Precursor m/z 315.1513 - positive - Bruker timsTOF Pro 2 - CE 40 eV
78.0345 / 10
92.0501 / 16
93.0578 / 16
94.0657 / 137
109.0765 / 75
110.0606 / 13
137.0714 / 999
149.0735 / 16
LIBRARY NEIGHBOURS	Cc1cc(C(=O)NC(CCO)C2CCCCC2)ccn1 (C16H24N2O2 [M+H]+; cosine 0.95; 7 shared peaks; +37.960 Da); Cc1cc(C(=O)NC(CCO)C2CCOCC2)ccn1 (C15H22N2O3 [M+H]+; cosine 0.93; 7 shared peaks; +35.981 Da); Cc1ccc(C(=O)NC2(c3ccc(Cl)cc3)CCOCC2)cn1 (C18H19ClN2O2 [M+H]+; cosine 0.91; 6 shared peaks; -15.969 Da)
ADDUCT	[M+H]+
FORMULA	C18H19FN2O2
FRAGMENTS	137.0714 C7H9N2O+; 109.0765 C6H9N2+; 94.0657 C6H8N+
SMILES	Cc1cc(C(=O)NC2(c3cccc(F)c3)CCOCC2)ccn1
